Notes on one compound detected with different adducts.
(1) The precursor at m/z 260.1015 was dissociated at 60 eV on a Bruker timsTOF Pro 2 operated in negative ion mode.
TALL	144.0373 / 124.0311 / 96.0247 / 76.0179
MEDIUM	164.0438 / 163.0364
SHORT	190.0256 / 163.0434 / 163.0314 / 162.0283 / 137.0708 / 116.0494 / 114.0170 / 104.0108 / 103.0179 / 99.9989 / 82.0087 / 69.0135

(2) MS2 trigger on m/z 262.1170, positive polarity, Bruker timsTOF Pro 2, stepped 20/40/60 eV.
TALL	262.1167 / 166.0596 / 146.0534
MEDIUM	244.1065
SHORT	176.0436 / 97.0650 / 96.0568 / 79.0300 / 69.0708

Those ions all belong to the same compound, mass 261.1088 from 260.1015 as [M-H]-; 261.1097 from 262.1170 as [M+H]+.
Q: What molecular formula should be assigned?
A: C11H14F3N3O
Q: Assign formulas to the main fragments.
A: from the [M-H]- precursor, 164.0438 C5H5F3N3-; 144.0373 C5H4F2N3-; 124.0311 C5H3FN3-
Q: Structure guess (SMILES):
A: Cc1c(C(F)(F)F)n[nH]c1NC(=O)C1CCCC1
